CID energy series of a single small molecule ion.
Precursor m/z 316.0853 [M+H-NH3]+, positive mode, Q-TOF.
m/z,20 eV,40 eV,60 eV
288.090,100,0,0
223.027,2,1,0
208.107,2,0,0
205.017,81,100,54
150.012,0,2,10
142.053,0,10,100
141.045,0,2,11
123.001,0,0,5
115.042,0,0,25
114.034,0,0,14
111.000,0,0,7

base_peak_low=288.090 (C15H15ClN3O+); base_peak_high=142.053 (C9H6N2+)
- Write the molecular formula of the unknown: C16H17ClN4O2
- Predicted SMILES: NC(=O)C1(NC(=O)c2ccn(-c3ccccc3Cl)n2)CCCC1
